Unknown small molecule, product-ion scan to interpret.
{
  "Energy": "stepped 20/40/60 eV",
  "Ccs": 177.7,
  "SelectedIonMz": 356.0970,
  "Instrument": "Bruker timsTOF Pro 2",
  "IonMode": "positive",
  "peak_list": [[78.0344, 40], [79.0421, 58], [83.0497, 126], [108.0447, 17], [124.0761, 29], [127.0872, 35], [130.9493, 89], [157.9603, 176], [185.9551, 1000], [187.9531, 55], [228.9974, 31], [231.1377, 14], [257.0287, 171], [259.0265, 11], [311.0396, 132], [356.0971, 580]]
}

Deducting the [M+H]+ adduct from the precursor gives 356.0970 - 1.0073 = 355.0897 Da.
Allowing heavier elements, C15H22BrN3O2 fits at +0.5 ppm (RDBE 6).
Given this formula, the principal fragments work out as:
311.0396 C13H16BrN2O2+, loss of dimethylamine or ethylamine (C2H7N)
257.0287 C10H14BrN2O+, loss of C5H9NO
228.9974 C8H10BrN2O+, loss of C7H13NO
185.9551 C6H5BrNO+, loss of C9H18N2O
157.9603 C5H5BrN+, loss of C10H18N2O2
127.0872 C6H11N2O+, loss of C9H12BrNO
83.0497 C5H7O+, loss of C10H16BrN3O
79.0421 C5H5N+, loss of C10H18BrN2O2
78.0344 C5H4N+, loss of C10H19BrN2O2
Likely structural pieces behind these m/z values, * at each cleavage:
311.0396 *CCN(CC1(*)CCOC1)C(=O)c1cc(Br)cn1C
185.9551 *C(=O)c1cc(Br)cn1C
157.9603 *c1cc(Br)cn1C
83.0497 *CC1(*)CCOC1
Identity: 9-(4-bromo-1-methyl-1H-pyrrole-2-carbonyl)-6-ethyl-2-oxa-6,9-diazaspiro[4.5]decane, C15H22BrN3O2, structure CCN1CCN(C(=O)c2cc(Br)cn2C)CC12CCOC2.
